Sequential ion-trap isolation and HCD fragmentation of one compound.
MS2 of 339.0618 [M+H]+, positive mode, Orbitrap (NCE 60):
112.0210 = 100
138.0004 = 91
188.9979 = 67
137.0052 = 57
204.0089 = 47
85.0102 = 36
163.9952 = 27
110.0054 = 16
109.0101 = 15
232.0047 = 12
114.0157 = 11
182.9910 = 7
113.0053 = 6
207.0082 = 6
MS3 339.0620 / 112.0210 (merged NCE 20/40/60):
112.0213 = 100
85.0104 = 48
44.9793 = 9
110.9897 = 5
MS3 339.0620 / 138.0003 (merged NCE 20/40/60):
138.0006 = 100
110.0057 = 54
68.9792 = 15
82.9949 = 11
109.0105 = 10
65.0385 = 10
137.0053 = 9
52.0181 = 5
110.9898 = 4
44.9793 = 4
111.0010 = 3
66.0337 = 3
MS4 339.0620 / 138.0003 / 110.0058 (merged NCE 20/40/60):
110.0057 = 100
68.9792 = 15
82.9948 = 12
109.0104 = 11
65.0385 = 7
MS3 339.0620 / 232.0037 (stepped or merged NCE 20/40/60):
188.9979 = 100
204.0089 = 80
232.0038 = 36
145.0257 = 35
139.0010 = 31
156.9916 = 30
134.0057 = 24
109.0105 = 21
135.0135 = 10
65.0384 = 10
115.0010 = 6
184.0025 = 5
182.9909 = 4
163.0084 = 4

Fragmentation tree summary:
C12H14F3N2O4S+, minus C3H9NO3 gives C9H5F3NOS+
formula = C12H13F3N2O4S
smiles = CCOC(=O)C1C(c2cccs2)NC(=O)NC1(O)C(F)(F)F
name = ethyl 4-hydroxy-2-oxo-6-(thiophen-2-yl)-4-(trifluoromethyl)hexahydropyrimidine-5-carboxylate
